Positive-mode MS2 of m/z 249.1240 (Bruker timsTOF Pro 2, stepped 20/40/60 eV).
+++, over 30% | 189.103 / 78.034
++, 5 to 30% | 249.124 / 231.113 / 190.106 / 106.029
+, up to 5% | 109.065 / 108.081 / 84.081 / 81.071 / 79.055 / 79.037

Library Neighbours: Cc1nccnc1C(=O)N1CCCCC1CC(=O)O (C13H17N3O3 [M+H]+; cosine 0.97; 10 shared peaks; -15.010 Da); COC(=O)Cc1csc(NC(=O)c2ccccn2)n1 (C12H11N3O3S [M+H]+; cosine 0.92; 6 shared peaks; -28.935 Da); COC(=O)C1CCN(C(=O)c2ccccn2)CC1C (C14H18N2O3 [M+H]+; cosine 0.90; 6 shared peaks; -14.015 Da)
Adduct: [M+H]+
Candidate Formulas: C10H17FN2O4 (-2.1 ppm), C13H16N2O3 (+2.5 ppm), C11H18F2N2S (+3.4 ppm), C11H21O4P (-4.1 ppm), C13H16F4 (-8.4 ppm); 11 CHNOPSFCl formulas within 10 ppm
Formula: C13H16N2O3
Precursor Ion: C13H17N2O3+
Fragments: 189.103 C11H13N2O+; 106.029 C6H4NO+; 78.034 C5H4N+
Neutral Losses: C2H4O2 (acetic acid) to 189.103
Diagnostic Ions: 84.081 = tetrahydropyridinium (piperidine type)
Smiles: O=C(O)CC1CCCCN1C(=O)c1ccccn1
